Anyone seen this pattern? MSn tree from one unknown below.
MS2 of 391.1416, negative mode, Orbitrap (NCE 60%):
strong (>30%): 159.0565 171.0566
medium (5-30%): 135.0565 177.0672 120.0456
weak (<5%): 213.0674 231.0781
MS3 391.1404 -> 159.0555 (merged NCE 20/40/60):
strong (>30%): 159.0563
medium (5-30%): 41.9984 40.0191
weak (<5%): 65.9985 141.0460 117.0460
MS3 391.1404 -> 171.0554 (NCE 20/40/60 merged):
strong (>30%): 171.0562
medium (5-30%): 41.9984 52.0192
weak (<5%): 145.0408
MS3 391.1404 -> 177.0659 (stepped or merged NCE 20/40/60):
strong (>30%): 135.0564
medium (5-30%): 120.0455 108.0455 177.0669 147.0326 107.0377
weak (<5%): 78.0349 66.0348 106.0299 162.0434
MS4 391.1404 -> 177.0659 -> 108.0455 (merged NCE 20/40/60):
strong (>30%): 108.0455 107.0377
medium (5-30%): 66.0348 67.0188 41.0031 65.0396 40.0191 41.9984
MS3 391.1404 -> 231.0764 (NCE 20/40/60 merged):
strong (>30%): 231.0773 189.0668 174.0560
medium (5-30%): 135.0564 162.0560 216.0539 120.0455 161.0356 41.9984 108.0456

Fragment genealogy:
C21H19N4O4- -(C12H12N2O3)-> C9H7N2O-
C21H19N4O4- -(C11H12N2O3)-> C10H7N2O-
C21H19N4O4- -(C12H10N2O2)-> C9H9N2O2- -(C3H3NO)-> C6H6NO-
C21H19N4O4- -(C9H8N2O)-> C12H11N2O3-
Fragmented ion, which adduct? [M-H]-. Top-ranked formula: C21H20N4O4. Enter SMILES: CN1C(=O)COc2cc(NC(=O)CCCc3nc(=O)c4ccccc4[nH]3)ccc21.
